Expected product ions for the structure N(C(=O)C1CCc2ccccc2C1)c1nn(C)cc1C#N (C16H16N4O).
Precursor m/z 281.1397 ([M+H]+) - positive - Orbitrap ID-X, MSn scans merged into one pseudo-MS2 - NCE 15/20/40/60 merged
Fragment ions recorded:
281.140:100 123.066:59 131.085:56 91.054:36 55.029:10 129.070:7 116.062:5 263.129:4
